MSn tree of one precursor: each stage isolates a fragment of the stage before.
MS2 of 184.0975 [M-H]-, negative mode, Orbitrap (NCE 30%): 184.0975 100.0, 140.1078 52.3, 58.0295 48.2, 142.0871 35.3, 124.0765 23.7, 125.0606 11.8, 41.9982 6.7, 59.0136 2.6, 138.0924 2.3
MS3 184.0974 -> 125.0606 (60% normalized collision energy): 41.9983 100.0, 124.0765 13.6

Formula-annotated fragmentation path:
C9H14NO3- -(C2H5NO)-> C7H9O2-
1. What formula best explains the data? C9H15NO3
2. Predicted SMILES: CC(=O)NC1CCC(C(=O)O)CC1
